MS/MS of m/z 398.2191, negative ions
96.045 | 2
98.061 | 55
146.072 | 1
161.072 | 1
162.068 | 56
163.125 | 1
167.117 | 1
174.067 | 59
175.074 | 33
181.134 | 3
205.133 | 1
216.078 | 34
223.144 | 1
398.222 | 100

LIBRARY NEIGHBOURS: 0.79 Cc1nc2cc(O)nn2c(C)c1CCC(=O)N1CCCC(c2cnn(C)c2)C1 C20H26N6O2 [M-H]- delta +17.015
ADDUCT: [M-H]-
FORMULA: C21H29N5O3
PRECURSOR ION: C21H28N5O3-
SMILES: Cc1nc2cc(O)nn2c(C)c1CCC(=O)N1CCCC(N2CCCCC2=O)C1
INSTRUMENT: Bruker timsTOF Pro 2
COLLISION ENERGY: 40 eV
CCS: 191.4
